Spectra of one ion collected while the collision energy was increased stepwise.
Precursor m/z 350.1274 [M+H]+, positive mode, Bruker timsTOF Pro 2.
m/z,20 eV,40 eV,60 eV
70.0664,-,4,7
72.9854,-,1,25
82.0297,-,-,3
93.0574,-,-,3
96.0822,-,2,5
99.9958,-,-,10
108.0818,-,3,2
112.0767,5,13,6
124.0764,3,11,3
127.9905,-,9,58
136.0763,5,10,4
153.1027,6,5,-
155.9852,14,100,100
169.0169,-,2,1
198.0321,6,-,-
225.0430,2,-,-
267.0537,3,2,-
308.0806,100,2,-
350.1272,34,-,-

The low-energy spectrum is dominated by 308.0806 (C14H15ClN3O3+), the high-energy spectrum by 155.9852 (C6H3ClNO2+).
Formula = C17H20ClN3O3
Smiles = Cc1cc(C2CCCN2C(=O)c2cnc(OC(C)C)c(Cl)c2)on1
